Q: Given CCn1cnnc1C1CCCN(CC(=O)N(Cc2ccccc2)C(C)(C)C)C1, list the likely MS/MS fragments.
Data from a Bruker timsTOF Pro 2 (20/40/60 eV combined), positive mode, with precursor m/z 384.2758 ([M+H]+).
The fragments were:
> 30 % at m/z 124.088,150.104,193.146,328.214,384.276.
5–30 % at m/z 96.056,96.081,122.073.
